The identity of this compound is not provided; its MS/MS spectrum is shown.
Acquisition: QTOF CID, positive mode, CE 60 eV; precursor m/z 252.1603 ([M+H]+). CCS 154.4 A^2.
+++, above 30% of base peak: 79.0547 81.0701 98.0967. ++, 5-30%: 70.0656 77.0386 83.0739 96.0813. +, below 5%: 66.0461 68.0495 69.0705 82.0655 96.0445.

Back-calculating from [M+H]+, 252.1603 - 1.0073 yields a neutral mass of 251.1530 Da.
Elemental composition C14H21NO3 (+3.5 ppm, RDBE 5), picked from 9 formulas within 10 ppm.
My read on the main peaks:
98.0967 C6H12N+, loss of C8H10O3
81.0701 C6H9+, loss of C8H13NO3
79.0547 C6H7+, loss of C8H15NO3
77.0386 C6H5+, loss of C8H17NO3
70.0656 C4H8N+, loss of C10H14O3
Substructures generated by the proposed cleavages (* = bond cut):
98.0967 *N1CCCC(*)(C)C1
81.0701 *C1CC=CCC1
79.0547 *C1CC=CCC1
Correct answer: CC1(C(=O)O)CCCN(C(=O)C2CC=CCC2)C1 with formula C14H21NO3
